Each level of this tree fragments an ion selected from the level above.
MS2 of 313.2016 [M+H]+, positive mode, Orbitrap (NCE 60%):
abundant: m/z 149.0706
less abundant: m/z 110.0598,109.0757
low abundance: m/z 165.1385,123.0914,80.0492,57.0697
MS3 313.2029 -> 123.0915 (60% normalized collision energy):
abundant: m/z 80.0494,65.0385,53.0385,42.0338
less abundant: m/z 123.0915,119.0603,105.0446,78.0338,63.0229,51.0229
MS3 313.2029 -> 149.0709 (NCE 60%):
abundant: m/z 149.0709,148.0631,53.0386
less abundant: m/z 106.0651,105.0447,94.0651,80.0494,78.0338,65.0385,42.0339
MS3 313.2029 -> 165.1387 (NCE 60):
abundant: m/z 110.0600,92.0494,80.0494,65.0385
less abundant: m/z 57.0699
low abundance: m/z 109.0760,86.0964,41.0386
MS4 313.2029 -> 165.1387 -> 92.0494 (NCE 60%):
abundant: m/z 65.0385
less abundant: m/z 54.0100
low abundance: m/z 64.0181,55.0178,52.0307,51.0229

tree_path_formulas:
C18H25N4O+ -(C11H14N2O)-> C7H11N2+
C18H25N4O+ -(C10H16N2)-> C8H9N2O+
C18H25N4O+ -(C8H8N2O)-> C10H17N2+ -(C4H11N)-> C6H6N+
Candidate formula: C18H24N4O. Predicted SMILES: c1ccc(CN(CC(C)C)C(=O)Nc2cc(C)nc(C)c2)nc1.
